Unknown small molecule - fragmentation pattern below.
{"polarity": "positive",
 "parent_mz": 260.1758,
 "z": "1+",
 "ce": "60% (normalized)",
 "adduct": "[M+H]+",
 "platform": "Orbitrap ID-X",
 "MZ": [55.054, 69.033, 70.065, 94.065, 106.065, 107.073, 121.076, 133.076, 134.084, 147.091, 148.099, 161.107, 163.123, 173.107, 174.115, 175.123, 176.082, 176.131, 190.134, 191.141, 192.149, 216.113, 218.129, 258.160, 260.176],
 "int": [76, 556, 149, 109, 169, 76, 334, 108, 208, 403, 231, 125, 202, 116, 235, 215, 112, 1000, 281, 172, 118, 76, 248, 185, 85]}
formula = C15H21N3O
smiles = Cc1cc(CNC(=O)C2CC2)cc(N2CCCC2)n1
